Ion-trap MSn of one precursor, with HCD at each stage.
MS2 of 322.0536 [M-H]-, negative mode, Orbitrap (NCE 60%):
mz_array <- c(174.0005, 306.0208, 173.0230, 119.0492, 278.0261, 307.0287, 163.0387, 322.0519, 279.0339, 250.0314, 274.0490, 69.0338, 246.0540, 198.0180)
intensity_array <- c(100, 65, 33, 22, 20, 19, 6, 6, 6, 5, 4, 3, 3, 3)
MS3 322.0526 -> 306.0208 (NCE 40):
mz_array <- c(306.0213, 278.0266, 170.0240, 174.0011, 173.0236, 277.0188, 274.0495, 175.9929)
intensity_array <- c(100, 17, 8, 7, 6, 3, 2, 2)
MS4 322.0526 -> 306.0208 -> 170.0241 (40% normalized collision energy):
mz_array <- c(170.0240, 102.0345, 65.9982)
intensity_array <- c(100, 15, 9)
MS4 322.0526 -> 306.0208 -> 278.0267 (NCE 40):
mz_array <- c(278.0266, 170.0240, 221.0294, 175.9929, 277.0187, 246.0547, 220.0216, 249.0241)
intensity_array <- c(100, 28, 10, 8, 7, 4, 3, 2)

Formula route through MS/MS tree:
C18H12NO3S- -(CH4)-> C17H8NO3S- -(CO)-> C16H8NO2S-
1. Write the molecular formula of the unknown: C18H13NO3S
2. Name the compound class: Organoheterocyclic compounds > Benzopyrans > 1-benzopyrans
3. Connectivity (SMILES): CCc1cc2c(=O)c(-c3nc4ccccc4s3)coc2cc1O
